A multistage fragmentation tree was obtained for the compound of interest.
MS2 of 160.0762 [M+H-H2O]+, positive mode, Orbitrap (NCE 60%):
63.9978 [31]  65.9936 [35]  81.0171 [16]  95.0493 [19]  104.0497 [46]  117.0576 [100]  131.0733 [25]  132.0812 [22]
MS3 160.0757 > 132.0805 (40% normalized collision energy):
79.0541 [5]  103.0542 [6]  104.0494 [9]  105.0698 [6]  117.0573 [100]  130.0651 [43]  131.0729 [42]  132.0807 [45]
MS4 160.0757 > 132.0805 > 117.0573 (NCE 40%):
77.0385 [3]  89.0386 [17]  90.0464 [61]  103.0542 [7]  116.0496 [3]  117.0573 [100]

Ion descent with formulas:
C10H10NO+ -(CO)-> C9H10N+ -(CH3)-> C8H7N+
Question: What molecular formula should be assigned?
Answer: C10H11NO2
Question: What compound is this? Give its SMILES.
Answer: O=C(O)c1ccc2c(c1)CCCN2
